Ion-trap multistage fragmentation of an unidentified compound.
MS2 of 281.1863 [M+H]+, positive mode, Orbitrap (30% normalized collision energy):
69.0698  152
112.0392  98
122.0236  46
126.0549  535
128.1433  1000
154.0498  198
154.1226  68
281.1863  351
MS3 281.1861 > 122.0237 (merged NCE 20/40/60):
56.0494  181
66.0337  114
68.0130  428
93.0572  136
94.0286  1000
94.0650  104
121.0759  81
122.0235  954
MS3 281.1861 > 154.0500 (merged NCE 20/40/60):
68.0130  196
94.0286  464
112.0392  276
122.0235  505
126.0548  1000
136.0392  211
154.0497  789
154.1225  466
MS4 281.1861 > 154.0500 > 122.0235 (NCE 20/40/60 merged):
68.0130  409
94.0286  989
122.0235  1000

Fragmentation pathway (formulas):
C15H25N2O3+ -(C9H21NO)-> C6H4NO2+
C15H25N2O3+ -(C8H17N)-> C7H8NO3+ -(CH4O)-> C6H4NO2+
{"formula": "C15H24N2O3", "smiles": "CCC1CCCN(C(=O)CCc2cc(OC)no2)CC1"}
